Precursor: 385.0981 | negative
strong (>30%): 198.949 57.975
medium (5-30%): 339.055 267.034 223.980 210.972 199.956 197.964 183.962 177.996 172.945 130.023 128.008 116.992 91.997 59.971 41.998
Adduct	[M-H]-
Candidate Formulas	C19H19F4O2P (-1.3 ppm), C10H22F3N2O8P (-3.1 ppm), C17H23ClN2O4S (-3.4 ppm), C11H22ClF3N2O7 (-3.6 ppm), C13H24ClF4O4P (+4.4 ppm); 82 CHNOPSFCl formulas within 5 ppm
Formula	C17H23ClN2O4S
Fragments	339.055 C15H16ClN2O3S-, 210.972 C8H4ClN2OS-, 183.962 C7H3ClNOS-, 57.975 CNS-
Smiles	CCOC(=O)C1CCN(C(=S)Nc2cc(OC)c(Cl)cc2OC)CC1
Instrument	Orbitrap ID-X
Collision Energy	NCE 60
